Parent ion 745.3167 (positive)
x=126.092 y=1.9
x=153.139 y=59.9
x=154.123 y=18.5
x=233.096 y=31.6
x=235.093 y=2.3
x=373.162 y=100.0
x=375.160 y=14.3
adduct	[2M+H]+
formula	C17H28N2O3S2
precursor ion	C34H57N4O6S4+
fragments	373.162 C17H29N2O3S2+; 233.096 C9H17N2O3S+; 153.139 C9H17N2+
smiles	CC(C)(C)c1ccc(S(=O)(=O)NCCCN2CCCCCC2=O)s1
instrument	Bruker timsTOF Pro 2
collision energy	stepped 20/40/60 eV
ccs	275.6
